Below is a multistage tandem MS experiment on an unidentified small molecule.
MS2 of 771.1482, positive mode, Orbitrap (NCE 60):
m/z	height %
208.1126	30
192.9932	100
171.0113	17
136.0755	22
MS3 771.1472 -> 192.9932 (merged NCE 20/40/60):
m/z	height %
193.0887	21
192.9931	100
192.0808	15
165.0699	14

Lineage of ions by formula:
C37H36N2NaO9S3+ -(C30H30N2O6S2)-> C7H6NaO3S+
{"adduct": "[M+Na]+", "formula": "C37H36N2O9S3", "name": "Brillant blue", "smiles": "c1ccc(C[N+](CC)=C2C=CC(=C(c3ccc(N(CC)Cc4cccc(S(=O)(=O)[O-])c4)cc3)c3ccccc3S(=O)(=O)O)C=C2)cc1S(=O)(=O)O"}
